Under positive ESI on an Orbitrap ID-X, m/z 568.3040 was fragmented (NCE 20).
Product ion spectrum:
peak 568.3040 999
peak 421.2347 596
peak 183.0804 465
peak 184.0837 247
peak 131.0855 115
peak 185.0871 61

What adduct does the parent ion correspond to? [M+H]+
So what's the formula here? C32H37N7O3
Chemical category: Diazinanes / Piperazines
Common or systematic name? HG-9-91-01
SMILES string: COc1ccc(N(C(=O)Nc2c(C)cccc2C)c2cc(Nc3ccc(N4CCN(C)CC4)cc3)ncn2)c(OC)c1
